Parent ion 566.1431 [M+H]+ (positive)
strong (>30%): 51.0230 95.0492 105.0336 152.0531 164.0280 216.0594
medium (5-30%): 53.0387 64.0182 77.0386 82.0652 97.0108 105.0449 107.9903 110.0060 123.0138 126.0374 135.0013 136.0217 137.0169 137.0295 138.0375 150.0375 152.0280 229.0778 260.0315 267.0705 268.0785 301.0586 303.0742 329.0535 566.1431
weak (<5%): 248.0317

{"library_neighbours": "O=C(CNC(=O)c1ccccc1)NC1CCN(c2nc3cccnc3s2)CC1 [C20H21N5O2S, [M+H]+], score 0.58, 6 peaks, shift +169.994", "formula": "C29H23N7O2S2", "smiles": "O=C(c1ccccc1)c1ccc2nc(NC(=O)c3csc(C4CCN(c5ncnc6ccsc56)CC4)n3)[nH]c2c1", "instrument": "Orbitrap ID-X, MSn scans merged into one pseudo-MS2", "collision_energy": "NCE 20/40/60 merged"}
